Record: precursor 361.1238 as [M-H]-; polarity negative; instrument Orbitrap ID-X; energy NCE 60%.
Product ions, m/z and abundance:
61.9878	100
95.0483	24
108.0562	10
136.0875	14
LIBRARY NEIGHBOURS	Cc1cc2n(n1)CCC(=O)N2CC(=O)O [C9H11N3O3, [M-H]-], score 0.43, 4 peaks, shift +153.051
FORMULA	C18H20ClFN4O
SMILES	Cc1nnc2n1CC(C(=O)NCC1(c3ccc(F)cc3Cl)CC1)CC2
